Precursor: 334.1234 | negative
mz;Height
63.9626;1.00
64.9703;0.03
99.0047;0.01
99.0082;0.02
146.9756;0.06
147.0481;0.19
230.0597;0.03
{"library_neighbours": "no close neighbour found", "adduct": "[M-H]-", "candidate_formulas": "C8H23ClFN7O2S (+0.1 ppm), C11H24F2NO6P (-0.8 ppm), C16H21N3O3S (+0.9 ppm), C13H22FN3O4S (-2.5 ppm); 57 CHNOPSFCl formulas within 10 ppm", "formula": "C16H21N3O3S", "smiles": "O=S(=O)(CC1CCCC1)c1nnc(O)n1CCc1ccccc1", "instrument": "Bruker timsTOF Pro 2", "collision_energy": "60 eV", "ccs": "182.7"}
